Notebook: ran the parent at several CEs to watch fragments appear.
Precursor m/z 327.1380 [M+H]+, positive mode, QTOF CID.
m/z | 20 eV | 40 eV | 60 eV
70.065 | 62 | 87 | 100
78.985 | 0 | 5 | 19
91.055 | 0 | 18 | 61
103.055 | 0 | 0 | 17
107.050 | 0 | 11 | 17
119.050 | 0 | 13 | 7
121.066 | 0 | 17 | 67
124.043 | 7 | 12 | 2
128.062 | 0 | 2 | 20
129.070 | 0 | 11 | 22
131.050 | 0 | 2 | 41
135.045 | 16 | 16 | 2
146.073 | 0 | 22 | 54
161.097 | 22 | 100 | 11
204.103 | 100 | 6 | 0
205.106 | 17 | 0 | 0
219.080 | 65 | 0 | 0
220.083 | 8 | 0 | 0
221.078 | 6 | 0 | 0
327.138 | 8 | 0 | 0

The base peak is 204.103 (C12H14NO2+) when the collision energy is low and 70.065 (C4H8N+) when it is high.
1. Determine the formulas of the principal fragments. 219.080 C8H15N2O3S+, 204.103 C12H14NO2+, 161.097 C11H13O+, 146.073 C10H10O+, 131.050 C9H7O+, 129.070 C10H9+, 128.062 C10H8+, 124.043 C3H10NO2S+
2. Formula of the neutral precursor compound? C15H22N2O4S
3. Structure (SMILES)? COc1ccc(C2CCCN2C(=O)NCCS(C)(=O)=O)cc1
